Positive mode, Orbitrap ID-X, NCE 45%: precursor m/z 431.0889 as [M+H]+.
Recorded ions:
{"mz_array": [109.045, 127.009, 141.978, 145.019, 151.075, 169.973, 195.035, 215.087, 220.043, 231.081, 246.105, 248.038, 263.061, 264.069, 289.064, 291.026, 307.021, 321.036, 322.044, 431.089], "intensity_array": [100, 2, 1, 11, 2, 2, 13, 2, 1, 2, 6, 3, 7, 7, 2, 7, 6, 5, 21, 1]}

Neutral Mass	430.0821
Precursor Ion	C21H20FN2O3S2+
Fragments	322.044 C14H14N2O3S2+, 321.036 C14H13N2O3S2+, 307.021 C13H11N2O3S2+, 291.026 C13H11N2O2S2+, 109.045 C7H6F+
Diagnostic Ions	109.045 = fluorobenzyl
Formula	C21H19FN2O3S2
Rdbe	13
Groups	methoxy; thioether; benzene ring; pyrimidine; aryl fluoride
Smiles	COc1ccc(-n2c(SCc3ccccc3F)nc3c(c2=O)SCC3)cc1OC
